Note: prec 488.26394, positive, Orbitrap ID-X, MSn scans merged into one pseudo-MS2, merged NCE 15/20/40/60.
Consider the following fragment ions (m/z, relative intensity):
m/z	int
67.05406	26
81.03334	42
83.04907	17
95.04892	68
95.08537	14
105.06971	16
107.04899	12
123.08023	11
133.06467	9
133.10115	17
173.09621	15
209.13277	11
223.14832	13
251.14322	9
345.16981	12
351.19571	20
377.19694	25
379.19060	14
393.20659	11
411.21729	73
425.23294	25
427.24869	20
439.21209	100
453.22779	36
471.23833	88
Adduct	[M+NH4]+
Formula	C27H34O7
Class	Triterpenoids
Np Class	Terpenoids > Triterpenoids
Groups	ester; lactone; ketone; methoxy; furan
Name	Methyl angolensate
Smiles	C=C1C2CCC3(C)C(c4ccoc4)OC(=O)CC13OC1CC(=O)C(C)(C)C(CC(=O)OC)C12C
